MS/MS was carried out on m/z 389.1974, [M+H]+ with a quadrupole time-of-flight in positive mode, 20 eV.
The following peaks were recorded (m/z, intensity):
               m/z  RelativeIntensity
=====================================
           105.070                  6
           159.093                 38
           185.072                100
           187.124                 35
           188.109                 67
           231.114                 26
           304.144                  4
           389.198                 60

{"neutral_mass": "388.1899", "precursor_ion": "C23H25N4O2+", "fragments": "188.109 C12H14NO+, 185.072 C11H9N2O+, 159.093 C10H11N2+", "formula": "C23H24N4O2", "rdbe": "14", "groups": "amide, lactam, benzene ring, pyrazole", "smiles": "Cc1nn(-c2ccccc2)cc1C(=O)NCc1ccccc1CN1CCCC1=O"}
